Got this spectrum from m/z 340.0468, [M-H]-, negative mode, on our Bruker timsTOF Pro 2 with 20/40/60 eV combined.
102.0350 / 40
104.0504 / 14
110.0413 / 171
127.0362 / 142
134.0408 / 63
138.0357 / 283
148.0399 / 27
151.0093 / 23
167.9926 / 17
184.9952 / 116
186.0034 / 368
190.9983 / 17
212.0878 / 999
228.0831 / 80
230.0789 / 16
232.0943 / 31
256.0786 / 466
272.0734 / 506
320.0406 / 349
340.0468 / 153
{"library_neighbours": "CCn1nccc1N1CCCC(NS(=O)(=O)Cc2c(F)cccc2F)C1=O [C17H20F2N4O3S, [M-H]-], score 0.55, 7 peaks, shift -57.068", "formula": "C15H13F2NO4S", "neutral_losses": "FH (hydrogen fluoride) to 320.0406", "smiles": "O=C(O)c1cccc(CNS(=O)(=O)Cc2c(F)cccc2F)c1"}
